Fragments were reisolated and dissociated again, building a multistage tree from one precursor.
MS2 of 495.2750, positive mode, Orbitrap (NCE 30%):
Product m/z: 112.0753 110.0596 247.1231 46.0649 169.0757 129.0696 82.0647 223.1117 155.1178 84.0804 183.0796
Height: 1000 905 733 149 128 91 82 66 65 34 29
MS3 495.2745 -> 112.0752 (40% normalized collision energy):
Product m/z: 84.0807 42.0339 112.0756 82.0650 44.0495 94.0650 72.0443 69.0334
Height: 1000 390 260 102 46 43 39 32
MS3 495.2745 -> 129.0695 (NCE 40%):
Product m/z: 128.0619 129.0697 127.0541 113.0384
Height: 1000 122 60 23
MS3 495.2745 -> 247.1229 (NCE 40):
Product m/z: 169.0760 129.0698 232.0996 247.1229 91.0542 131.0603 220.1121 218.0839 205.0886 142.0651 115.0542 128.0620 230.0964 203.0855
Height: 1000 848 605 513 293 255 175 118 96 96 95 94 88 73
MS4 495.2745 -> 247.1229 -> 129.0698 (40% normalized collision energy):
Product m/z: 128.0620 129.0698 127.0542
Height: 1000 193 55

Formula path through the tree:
C31H35N4O2+ -(C25H25N3O)-> C6H10NO+
C31H35N4O2+ -(C21H26N4O2)-> C10H9+
C31H35N4O2+ -(C14H20N2O2)-> C17H15N2+ -(C7H6N2)-> C10H9+
adduct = [M+H]+
formula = C31H34N4O2
smiles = CCC(=C(c1ccc(OCCNCC=CC(=O)N(C)C)cc1)c1ccc2[nH]ncc2c1)c1ccccc1
